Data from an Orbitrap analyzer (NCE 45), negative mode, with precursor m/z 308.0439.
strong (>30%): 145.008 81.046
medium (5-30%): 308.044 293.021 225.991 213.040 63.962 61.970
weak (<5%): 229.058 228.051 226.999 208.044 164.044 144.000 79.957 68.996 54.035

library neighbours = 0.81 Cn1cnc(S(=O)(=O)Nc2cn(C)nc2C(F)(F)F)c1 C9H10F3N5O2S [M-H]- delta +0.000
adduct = [M-H]-
candidate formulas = C11H8FN5O5 (+0.7 ppm), C9H10F3N5O2S (+1.4 ppm), C8H9F2N5O6 (-3.0 ppm), C12H15ClF2NO2P (+4.8 ppm); 30 CHNOPSFCl formulas within 5 ppm
formula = C9H10F3N5O2S
precursor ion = C9H9F3N5O2S-
fragments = 293.021 C8H6F3N5O2S-; 226.999 C5H4F3N3O2S-; 225.991 C5H3F3N3O2S-; 164.044 C5H5F3N3-; 145.008 C4H5N2O2S-; 81.046 C4H5N2-; 63.962 O2S-; 61.970 NOS-
rdbe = 6
smiles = Cn1cc(S(=O)(=O)Nc2cn(C)nc2C(F)(F)F)cn1
